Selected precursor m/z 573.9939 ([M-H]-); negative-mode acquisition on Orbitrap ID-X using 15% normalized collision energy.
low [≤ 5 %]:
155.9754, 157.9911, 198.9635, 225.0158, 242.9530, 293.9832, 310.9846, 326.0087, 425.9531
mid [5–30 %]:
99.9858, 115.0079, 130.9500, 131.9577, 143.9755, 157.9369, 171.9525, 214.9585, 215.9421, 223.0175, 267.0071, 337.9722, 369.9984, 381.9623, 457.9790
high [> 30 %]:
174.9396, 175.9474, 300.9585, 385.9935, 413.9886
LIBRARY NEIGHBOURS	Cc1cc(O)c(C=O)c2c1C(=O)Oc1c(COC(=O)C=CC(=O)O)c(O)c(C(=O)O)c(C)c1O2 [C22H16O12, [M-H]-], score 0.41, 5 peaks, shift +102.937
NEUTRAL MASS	575.0021
FORMULA	C17H17N7O8S4
FRAGMENTS	175.9474 C4H2NO3S2-, 171.9525 C5H2NO2S2-, 131.9577 C3H2NOS2-, 115.0079 C2H3N4S-, 99.9858 C3H2NOS-
CLASS	Organoheterocyclic compounds > Lactams > Beta lactams
NAME	cefotetan
SMILES	C(=O)(O)C(C(N)=O)=C1SC(C(=O)NC2(OC)C(=O)N3C(C(=O)O)=C(CSc4nnnn4C)CSC32)S1
